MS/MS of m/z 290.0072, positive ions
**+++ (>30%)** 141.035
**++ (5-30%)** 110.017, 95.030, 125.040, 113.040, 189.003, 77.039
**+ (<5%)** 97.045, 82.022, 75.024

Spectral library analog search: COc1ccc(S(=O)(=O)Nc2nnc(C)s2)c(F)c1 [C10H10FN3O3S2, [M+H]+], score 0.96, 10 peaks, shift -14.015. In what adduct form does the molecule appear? [M+H]+. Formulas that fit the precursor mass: C11H12ClNO2S2 (+0.4 ppm), C9H8FN3O3S2 (+2.8 ppm), C10HF2N7S (+5.9 ppm), C6H6F3N3O5S (+6.6 ppm); 49 CHNOPSFCl formulas within 10 ppm. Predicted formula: C9H8FN3O3S2. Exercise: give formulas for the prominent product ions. 125.040 C7H6FO+; 113.040 C6H6FO+; 95.030 C6H4F+. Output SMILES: COc1ccc(S(=O)(=O)Nc2nncs2)c(F)c1. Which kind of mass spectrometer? Bruker timsTOF Pro 2. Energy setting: 40 eV.
